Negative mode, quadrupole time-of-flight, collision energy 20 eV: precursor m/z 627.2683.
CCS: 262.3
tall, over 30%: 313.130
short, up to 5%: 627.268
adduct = [2M-H]-
formula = C16H18N4O3
rdbe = 10
